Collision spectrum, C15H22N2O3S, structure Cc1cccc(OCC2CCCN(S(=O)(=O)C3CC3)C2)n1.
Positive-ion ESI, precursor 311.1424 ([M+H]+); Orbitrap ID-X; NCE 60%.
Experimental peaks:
41.0384:34 42.0336:11 44.0493:12 55.0539:7 68.0491:5 69.0569:10 69.0695:18 79.0538:6 82.0647:11 84.0803:15 96.0803:29 97.0882:10 98.0960:14 105.0001:19 110.0596:29 110.0960:6 134.0265:5 138.1273:6 148.0422:100 202.0894:5
